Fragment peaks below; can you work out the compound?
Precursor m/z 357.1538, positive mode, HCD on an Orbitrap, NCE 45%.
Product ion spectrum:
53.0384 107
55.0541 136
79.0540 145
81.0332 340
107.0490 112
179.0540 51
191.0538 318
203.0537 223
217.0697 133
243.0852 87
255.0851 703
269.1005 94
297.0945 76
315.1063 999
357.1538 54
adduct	[M+H]+
formula	C16H19F3N4O2
name	Ketohexokinase inhibitor 1
smiles	CC1CCN1c1nc(N2CC3C(CC(=O)O)C3C2)cc(C(F)(F)F)n1
